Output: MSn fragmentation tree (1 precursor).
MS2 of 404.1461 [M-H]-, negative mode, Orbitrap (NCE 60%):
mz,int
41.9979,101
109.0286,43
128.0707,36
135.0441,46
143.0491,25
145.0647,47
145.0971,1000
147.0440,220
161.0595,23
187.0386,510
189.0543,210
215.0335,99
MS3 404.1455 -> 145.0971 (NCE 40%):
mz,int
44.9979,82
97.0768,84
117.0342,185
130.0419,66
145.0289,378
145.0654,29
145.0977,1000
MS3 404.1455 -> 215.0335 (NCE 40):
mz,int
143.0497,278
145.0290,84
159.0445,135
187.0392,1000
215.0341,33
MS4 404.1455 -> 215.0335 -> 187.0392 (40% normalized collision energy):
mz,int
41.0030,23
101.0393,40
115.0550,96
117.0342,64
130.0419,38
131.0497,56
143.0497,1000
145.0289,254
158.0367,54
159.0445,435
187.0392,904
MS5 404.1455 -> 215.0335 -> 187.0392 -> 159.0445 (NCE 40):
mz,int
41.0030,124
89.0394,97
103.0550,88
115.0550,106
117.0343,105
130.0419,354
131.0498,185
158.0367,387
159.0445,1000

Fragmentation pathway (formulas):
C19H22N3O7- -(C13H9NO5)-> C6H13N2O2-
Top-ranked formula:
C19H23N3O7
Structure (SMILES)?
OC(=O)C(CCCCNC(N)=O)NC(=O)Cc1c(C)c2ccc(O)cc2oc1=O
What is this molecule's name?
EiM07-28582
